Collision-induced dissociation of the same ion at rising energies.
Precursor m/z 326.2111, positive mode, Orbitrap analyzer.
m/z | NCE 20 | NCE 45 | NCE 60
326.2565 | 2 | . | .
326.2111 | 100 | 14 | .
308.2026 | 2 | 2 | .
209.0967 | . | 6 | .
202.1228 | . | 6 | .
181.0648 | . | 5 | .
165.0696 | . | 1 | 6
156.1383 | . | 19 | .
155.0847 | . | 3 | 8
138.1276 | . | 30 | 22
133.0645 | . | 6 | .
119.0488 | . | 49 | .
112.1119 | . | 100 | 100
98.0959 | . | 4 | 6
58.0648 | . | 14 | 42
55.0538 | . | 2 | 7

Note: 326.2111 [C21H28NO2+] is the top peak at low CE, replaced by 112.1119 [C7H14N+] once the energy is high.
{"adduct": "[M+H]+", "fragments": "156.1383 C9H18NO+; 138.1276 C9H16N+; 119.0488 C8H7O+; 112.1119 C7H14N+; 58.0648 C3H8N+", "formula": "C21H27NO2", "smiles": "OC(COc1ccccc1-c1ccccc1)CN1CCCCCC1"}
